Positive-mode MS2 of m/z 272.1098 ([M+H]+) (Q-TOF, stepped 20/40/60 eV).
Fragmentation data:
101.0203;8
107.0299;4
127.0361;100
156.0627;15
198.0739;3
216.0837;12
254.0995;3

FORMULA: C13H15F2NO3
SMILES: CCC(=O)N(CCC(=O)O)Cc1ccc(F)c(F)c1
